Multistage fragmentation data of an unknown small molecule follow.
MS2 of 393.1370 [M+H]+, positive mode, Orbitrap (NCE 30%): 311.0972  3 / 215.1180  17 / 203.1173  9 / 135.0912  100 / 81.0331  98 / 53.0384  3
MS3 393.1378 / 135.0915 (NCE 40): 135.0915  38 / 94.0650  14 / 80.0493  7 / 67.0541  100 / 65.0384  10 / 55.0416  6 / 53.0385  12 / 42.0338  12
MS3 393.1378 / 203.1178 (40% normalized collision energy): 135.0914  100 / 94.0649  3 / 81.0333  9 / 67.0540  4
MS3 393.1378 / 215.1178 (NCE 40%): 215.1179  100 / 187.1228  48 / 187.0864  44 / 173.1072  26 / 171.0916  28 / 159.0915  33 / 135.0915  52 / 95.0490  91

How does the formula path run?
C21H21N4O2S+, minus C13H10N2O2S gives C8H11N2+
C21H21N4O2S+, minus C8H6N2OS gives C13H15N2O+
1. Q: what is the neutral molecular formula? C21H20N4O2S
2. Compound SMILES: c12c(CN(Cc3ccco3)C(=O)c3nc4ccccc4s3)nn(C)c1CCC2
